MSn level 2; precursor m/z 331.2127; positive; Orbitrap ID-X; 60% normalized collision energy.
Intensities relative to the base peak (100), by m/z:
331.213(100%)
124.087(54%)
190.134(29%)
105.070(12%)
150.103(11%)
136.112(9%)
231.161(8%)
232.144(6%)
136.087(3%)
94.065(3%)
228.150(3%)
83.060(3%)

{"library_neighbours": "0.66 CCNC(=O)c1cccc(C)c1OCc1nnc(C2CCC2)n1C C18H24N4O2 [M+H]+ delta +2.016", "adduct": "[M+H]+", "candidate_formulas": "C18H26N4O2 (-0.5 ppm), C10H28ClFN8O (-1.3 ppm), C13H29F3N4S (-3.3 ppm); 12 CHNOPSFCl formulas within 5 ppm", "formula": "C18H26N4O2", "smiles": "Cc1cc(N2C3CCC2CC2(C3)CN(C)C(=O)C(C)O2)nc(C)n1"}
